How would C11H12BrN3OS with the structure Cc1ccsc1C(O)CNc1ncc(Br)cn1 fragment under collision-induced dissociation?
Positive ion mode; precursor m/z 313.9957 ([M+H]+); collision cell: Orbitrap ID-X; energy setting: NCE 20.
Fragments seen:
{"productMz": [79.021, 97.010, 123.026, 173.966, 185.966, 295.985],
 "abundance": [3, 2, 8, 2, 10, 100]}
